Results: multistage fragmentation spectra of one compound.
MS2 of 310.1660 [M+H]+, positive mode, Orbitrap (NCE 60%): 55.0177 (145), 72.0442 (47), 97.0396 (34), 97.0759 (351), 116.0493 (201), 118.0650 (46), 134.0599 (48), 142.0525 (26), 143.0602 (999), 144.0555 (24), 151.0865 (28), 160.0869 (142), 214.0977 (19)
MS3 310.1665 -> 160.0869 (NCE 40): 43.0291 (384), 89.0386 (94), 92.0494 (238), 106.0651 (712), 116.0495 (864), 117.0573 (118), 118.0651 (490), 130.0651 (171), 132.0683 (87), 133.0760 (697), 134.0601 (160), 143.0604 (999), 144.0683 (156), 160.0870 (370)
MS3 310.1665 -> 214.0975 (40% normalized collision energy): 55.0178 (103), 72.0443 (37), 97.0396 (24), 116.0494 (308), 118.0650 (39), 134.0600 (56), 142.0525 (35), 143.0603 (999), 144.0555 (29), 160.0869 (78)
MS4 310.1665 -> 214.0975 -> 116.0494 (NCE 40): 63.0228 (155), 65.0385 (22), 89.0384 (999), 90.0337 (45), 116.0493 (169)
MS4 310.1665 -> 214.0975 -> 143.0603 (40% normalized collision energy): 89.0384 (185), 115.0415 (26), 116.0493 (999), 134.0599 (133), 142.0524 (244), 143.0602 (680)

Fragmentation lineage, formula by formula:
C17H20N5O+ -(C8H10N2O)-> C9H10N3+
C17H20N5O+ -(C5H8N2)-> C12H12N3O+ -(C4H6N2O)-> C8H6N+
C17H20N5O+ -(C5H8N2)-> C12H12N3O+ -(C3H5NO)-> C9H7N2+
- Formula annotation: C17H19N5O
- Structure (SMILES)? Cc1cc(C)n(CCC(=O)NN=Cc2c[nH]c3ccccc23)n1
